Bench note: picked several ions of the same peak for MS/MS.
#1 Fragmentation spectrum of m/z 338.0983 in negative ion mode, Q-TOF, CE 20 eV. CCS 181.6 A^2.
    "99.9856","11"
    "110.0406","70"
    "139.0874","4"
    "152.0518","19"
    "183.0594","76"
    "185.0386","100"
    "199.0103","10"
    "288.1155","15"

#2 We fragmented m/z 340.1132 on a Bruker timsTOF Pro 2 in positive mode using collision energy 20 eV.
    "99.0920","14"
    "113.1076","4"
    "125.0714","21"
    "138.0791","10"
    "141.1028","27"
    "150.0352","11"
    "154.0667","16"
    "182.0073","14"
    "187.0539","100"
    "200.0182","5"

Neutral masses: 339.1056 from 338.0983 as [M-H]-, 339.1059 from 340.1132 as [M+H]+.
FORMULA: C15H18FN3O3S
FRAGMENTS: from the [M-H]- precursor, 185.0386 C7H9N2O2S-, 183.0594 C8H11N2OS-, 152.0518 C8H7FNO-, 110.0406 C6H5FN-, 99.9856 C3H2NOS-
SMILES: CC(C)Cc1noc(CS(=O)CC(=O)Nc2cccc(F)c2)n1
